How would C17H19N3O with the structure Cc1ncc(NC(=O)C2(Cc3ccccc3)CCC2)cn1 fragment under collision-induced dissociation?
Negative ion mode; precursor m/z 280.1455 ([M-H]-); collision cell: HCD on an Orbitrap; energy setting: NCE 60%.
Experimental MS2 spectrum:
S [over 30%]: [108.0562 [C5H6N3-]]
M [5 to 30%]: [41.9981 [CNO-]	55.0184	81.0452 [C4H5N2-]	174.0666 [C9H8N3O-]]
W [up to 5%]: [65.9980	134.0354 [C6H4N3O-]	252.1135 [C15H14N3O-]]
